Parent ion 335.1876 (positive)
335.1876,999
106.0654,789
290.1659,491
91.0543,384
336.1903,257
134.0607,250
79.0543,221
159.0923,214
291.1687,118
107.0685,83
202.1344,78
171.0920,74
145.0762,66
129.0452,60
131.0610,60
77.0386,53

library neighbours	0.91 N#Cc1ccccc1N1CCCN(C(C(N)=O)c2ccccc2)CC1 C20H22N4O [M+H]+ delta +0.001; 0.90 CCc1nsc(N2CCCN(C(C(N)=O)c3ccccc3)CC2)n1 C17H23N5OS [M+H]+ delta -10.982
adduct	[M+H]+
formula	C20H22N4O
name	2-[4-(4-cyanophenyl)-1,4-diazepan-1-yl]-2-phenylacetamide
smiles	N#Cc1ccc(N2CCCN(C(C(N)=O)c3ccccc3)CC2)cc1
instrument	Bruker timsTOF Pro 2
collision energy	20/40/60 eV combined
ccs	182.8
